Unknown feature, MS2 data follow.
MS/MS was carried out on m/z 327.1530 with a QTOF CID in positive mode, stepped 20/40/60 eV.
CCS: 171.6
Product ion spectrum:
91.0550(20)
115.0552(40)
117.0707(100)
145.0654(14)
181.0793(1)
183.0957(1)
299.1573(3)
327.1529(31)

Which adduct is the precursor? [M+H]+. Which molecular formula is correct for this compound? C19H22N2OS. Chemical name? 4-(4-methyl-1,3-thiazol-2-yl)-1-(1-phenylcyclopropanecarbonyl)piperidine. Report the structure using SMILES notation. c1sc(C2CCN(C(=O)C3(c4ccccc4)CC3)CC2)nc1C.
